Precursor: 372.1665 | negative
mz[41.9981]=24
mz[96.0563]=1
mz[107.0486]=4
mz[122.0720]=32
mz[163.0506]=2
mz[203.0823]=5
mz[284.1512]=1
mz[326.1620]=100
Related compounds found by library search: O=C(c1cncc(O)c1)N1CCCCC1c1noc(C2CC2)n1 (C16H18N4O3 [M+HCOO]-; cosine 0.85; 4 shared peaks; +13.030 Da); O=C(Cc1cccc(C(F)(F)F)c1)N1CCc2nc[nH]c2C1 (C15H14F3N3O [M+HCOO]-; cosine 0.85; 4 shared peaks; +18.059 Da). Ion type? [M+HCOO]-. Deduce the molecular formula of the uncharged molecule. C17H21N5O2. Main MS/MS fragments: 326.1620 C17H20N5O2-, 122.0720 C6H8N3-, 41.9981 CNO-. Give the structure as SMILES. CCc1nc(C(C)NC(=O)c2ccc3c(c2)CCN3C(C)=O)n[nH]1. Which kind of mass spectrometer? Orbitrap ID-X. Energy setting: NCE 15/20/60 merged.
